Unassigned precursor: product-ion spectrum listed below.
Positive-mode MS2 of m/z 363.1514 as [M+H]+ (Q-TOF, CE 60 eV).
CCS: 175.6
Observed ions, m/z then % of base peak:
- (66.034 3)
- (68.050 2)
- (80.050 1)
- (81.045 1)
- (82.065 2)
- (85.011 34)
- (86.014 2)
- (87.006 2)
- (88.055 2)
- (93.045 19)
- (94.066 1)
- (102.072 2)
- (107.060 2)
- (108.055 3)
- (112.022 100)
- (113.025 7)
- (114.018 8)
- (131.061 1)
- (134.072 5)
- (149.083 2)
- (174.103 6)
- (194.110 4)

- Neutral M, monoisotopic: 362.1437
- Precursor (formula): C15H20FN8S+
- Which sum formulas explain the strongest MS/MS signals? 112.022 C5H6NS+
- Give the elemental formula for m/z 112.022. C5H6NS+
- Identify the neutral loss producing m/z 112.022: C10H14FN7
- Predicted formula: C15H19FN8S
- Predicted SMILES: Cc1ncsc1CN1CC(F)CC1CN(C)c1ccc2nnnn2n1
